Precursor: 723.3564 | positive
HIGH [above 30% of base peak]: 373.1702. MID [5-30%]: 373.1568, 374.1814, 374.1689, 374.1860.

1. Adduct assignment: [2M+Na]+
2. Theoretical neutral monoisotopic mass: 350.1842
3. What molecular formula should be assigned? C18H26N2O5
4. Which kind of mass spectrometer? Bruker timsTOF Pro 2
5. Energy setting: 20 eV
6. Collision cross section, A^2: 254.5
